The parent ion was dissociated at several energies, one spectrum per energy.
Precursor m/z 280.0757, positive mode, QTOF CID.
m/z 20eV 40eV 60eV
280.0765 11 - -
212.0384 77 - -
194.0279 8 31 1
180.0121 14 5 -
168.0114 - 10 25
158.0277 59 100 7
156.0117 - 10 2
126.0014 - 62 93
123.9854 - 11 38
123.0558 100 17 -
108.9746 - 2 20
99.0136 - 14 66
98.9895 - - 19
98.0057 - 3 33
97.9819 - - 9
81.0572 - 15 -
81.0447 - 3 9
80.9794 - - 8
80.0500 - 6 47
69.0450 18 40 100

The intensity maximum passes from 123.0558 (C6H7N2O+) at low energy to 69.0450 (C3H5N2+) at high energy.
Q: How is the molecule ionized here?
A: [M+H]+
Q: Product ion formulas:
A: 212.0384 C9H10NO3S+, 194.0279 C9H8NO2S+, 180.0121 C8H6NO2S+, 168.0114 C7H6NO2S+, 158.0277 C6H8NO2S+, 156.0117 C6H6NO2S+, 126.0014 C5H4NOS+, 123.9854 C5H2NOS+
Q: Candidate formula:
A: C12H13N3O3S
Q: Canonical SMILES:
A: c1sc(NC(=O)CCn2cccn2)cc1C(=O)OC
Q: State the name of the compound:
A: methyl 5-[3-(1H-pyrazol-1-yl)propanamido]thiophene-3-carboxylate
